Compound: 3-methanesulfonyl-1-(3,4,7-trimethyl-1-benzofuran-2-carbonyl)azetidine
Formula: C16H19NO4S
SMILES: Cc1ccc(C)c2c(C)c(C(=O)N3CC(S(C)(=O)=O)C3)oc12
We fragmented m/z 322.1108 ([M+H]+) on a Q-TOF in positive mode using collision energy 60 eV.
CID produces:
strong (>30%): 91.0554 115.0551 116.0626 131.0863 187.0763
medium (5-30%): 127.0550 128.0628 129.0706 159.0812
weak (<5%): 103.0553 105.0703 144.0585
